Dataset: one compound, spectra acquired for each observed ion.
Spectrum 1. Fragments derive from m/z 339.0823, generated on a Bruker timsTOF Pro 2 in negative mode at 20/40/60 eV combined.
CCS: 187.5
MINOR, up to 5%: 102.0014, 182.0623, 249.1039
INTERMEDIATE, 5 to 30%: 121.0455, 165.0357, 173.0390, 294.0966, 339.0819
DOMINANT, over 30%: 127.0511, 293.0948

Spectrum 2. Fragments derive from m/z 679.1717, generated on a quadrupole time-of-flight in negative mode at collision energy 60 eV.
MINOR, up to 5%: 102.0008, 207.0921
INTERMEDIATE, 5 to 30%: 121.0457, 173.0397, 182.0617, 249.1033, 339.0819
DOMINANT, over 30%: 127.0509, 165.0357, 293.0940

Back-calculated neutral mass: 340.0896 from 339.0823 as [M-H]-; 340.0895 from 679.1717 as [2M-H]-.
Best-fit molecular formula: C15H17FN2O4S. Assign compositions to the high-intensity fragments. from the [M-H]- precursor, 293.0948 C14H14FN2O4-; 173.0390 C6H9N2O2S-; 165.0357 C9H6FO2-; 127.0511 C5H7N2O2-; 121.0455 C8H6F-. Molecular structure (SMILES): CC(=O)N1CSCC1C(=O)NC(CC(=O)O)c1ccc(F)cc1.
